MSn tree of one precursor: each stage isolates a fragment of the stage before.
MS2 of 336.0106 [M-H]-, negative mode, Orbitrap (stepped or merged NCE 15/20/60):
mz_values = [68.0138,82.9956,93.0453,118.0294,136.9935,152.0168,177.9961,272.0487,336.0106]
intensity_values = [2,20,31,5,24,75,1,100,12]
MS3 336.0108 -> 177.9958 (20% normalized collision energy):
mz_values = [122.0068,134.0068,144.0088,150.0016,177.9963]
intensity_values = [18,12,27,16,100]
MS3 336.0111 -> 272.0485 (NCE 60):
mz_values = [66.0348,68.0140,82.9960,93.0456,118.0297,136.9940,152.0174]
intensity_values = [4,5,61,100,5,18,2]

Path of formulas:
C13H10N3O4S2- -(O2S)-> C13H10N3O2S-
Q: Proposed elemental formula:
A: C13H11N3O4S2
Q: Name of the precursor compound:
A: tenoxicam
Q: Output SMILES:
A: N1(C)C(C(=O)Nc2ccccn2)=C(O)c2sccc2S1(=O)=O
